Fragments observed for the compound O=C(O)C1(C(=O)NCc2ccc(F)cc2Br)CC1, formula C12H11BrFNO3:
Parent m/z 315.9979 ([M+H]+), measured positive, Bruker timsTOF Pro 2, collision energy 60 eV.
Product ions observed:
strong (>30%): 107.0298 [C7H4F+] 108.0377 [C7H5F+] 186.9558 [C7H5BrF+]
